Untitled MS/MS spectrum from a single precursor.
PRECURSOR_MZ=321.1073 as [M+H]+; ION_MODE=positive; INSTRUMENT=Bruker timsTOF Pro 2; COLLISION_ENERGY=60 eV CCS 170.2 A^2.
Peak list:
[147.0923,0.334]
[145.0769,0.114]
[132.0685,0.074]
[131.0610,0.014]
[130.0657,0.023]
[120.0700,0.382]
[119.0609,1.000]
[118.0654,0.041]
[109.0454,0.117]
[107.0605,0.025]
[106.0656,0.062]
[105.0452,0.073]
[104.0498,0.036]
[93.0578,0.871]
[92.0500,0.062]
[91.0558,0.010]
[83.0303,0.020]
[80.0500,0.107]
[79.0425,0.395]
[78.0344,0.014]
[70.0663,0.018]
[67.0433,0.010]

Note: [M+H]+ assumed; M = 321.1073 - 1.0073 = 320.1000 Da.
Mass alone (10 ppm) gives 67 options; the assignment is C16H17FN2O2S, error +1.7 ppm, RDBE 9.
The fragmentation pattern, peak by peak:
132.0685 C8H8N2+, loss of C8H10FO2S
119.0609 C7H7N2+, loss of C9H11FO2S
109.0454 C7H6F+, loss of C9H12N2O2S; fluorobenzyl
93.0578 C6H7N+, loss of C10H11FNO2S
80.0500 C5H6N+, loss of C11H12FNO2S
Proposed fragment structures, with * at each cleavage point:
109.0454 *Cc1ccc(F)cc1
93.0578 *C(*)c1ccncc1
80.0500 *c1ccncc1
These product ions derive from O=S(=O)(Cc1ccc(F)cc1)N1CCCC1c1ccncc1, molecular formula C16H17FN2O2S.
